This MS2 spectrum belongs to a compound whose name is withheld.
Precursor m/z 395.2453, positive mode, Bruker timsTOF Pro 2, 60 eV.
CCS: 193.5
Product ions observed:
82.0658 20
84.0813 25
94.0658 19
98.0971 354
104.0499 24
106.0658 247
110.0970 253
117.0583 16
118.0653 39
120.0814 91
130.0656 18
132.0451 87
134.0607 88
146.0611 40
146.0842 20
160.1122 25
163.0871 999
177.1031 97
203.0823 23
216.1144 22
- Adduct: [M+H]+
- Give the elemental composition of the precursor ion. C23H31N4O2+
- Fragment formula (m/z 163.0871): C9H11N2O+
- If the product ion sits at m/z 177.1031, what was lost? C13H18N2O
- what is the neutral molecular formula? C23H30N4O2
- SMILES: CNC(=O)c1cccc(NC(=O)C(C)N2CCC(N(C)c3ccccc3)CC2)c1
